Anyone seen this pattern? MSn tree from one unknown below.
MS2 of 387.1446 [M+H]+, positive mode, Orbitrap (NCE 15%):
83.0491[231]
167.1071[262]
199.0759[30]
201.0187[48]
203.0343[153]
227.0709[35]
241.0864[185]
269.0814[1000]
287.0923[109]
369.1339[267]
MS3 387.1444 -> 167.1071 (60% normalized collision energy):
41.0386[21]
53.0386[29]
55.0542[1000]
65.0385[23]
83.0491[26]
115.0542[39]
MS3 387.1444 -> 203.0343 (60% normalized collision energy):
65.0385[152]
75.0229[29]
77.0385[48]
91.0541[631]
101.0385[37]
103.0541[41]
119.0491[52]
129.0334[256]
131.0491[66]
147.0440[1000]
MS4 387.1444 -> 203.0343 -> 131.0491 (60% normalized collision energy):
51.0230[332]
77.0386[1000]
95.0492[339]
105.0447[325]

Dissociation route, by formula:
C21H23O7+ -(C11H8O5)-> C10H15O2+
C21H23O7+ -(C10H16O3)-> C11H7O4+ -(C2O3)-> C9H7O+
Question: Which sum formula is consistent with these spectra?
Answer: C21H22O7
Question: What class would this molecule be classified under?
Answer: Coumarins and derivatives / Furanocoumarins
Question: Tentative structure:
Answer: CC=C(C)C(=O)OC(C)(C)C(O)COc1c2occc2cc2ccc(=O)oc12
